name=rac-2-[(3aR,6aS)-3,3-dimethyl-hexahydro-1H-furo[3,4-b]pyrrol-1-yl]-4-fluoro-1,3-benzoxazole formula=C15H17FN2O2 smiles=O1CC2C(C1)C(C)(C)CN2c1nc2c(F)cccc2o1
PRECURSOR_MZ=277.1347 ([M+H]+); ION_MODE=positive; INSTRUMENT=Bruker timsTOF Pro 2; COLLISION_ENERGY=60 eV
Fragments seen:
mz,intensity
177.0463,20
165.0463,100
164.0511,15
153.0461,70
152.0406,22
138.0355,34
137.0276,34
122.0407,11
111.0245,32
110.0402,12
109.0322,18
108.0249,18
106.0291,23
102.0342,13
95.0298,36
94.0655,15
91.0548,19
90.0343,14
83.0297,61
77.0390,14
Ion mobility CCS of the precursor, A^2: 163.1
